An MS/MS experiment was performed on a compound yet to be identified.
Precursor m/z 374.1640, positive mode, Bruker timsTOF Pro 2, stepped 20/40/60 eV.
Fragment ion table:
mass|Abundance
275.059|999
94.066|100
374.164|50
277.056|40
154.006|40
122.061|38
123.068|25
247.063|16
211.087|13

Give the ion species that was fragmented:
[M+H]+
Which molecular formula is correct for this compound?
C20H24ClN3O2
Which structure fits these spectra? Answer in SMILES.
c1(Cl)cc(NCc2ccn(C)c(=O)c2)ccc1C(=O)N1CCCCC1C
Name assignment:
4-({[3-chloro-4-(2-methylpiperidine-1-carbonyl)phenyl]amino}methyl)-1-methyl-1,2-dihydropyridin-2-one
